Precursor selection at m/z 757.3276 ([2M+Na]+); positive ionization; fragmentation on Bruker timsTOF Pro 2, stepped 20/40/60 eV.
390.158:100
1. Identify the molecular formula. C24H21N3O
